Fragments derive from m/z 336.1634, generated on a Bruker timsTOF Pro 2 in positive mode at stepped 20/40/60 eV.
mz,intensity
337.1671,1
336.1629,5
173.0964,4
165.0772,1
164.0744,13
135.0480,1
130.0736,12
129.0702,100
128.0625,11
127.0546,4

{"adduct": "[M+H]+", "fragments": "173.0964 C12H13O+; 164.0744 C6H14NO2S+; 129.0702 C10H9+; 128.0625 C10H8+; 127.0546 C10H7+", "formula": "C18H25NO3S", "smiles": "CC1CN(C(=O)CC2CCc3ccccc3C2)CCS(=O)(=O)C1", "name": "6-methyl-4-[2-(1,2,3,4-tetrahydronaphthalen-2-yl)acetyl]-1lambda6,4-thiazepane-1,1-dione"}
